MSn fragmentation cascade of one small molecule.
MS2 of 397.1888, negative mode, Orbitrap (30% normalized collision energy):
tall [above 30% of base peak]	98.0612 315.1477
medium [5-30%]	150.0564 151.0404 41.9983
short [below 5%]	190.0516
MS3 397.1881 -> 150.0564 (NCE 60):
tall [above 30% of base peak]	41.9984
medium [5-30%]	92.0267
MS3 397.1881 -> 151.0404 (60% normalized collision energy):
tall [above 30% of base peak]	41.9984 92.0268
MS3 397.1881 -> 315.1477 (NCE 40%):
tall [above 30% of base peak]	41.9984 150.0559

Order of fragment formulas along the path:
C21H25N4O4- -(C13H17N3O2)-> C8H8NO2-
C21H25N4O4- -(C5H6O)-> C16H19N4O3-
{"adduct": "[M-H]-", "formula": "C21H26N4O4", "smiles": "COc1cccc(C(=O)NCC(=O)N2CCCCC2c2nnc(C3CCC3)o2)c1"}
